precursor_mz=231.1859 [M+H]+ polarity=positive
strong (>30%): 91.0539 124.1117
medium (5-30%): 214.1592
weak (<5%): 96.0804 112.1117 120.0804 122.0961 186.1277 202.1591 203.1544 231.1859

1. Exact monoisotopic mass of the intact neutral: 230.1783
2. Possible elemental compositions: C15H22N2 (+1.4 ppm), C12H23FN2O (-3.6 ppm)
3. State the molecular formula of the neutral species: C15H22N2
4. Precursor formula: C15H23N2+
5. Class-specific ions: 91.0539 = benzyl/tropylium
6. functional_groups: secondary amine; tertiary amine; benzene ring; piperidine; pyrrolidine
7. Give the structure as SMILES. C1CC2(CCCCN2Cc2ccccc2)CN1
8. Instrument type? Orbitrap ID-X
9. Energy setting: 45% (normalized)
